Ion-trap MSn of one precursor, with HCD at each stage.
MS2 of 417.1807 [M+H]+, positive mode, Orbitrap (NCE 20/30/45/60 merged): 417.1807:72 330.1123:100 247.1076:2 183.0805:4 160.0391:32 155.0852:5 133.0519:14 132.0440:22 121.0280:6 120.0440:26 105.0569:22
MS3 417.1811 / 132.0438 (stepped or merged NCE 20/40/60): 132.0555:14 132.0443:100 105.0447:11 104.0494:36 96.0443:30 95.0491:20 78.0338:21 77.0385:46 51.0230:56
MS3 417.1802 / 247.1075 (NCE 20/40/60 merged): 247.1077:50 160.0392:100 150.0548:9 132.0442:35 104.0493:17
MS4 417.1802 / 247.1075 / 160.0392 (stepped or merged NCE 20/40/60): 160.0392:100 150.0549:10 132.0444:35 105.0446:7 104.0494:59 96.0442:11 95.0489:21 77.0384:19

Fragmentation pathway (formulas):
C25H25N2O4+, minus C17H19NO3 gives C8H6NO+
C25H25N2O4+, minus C12H10O gives C13H15N2O3+, minus C4H9NO gives C9H6NO2+
{"formula": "C25H24N2O4", "smiles": "O=C(COc1ccc(-c2ccccc2)cc1)Nc1ccc(C(=O)N2CCOCC2)cc1"}
